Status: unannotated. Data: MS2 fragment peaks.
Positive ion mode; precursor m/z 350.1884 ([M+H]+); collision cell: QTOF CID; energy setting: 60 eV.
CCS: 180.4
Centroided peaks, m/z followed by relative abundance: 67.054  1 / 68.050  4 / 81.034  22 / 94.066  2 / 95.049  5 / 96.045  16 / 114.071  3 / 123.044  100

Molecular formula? C18H24FN3O3. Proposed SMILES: n1oc(CN2CC(F)CC2CN(C)C(=O)c2cc(C)oc2C)cc1C.
